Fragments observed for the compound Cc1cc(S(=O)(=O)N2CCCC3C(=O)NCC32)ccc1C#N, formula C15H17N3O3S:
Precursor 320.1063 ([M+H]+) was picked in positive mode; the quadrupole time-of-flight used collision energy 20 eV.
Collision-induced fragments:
320.105:100[C15H18N3O3S+] 110.061:92[C6H8NO+] 138.078:52[C7H10N2O+] 180.012:30[C8H6NO2S+]
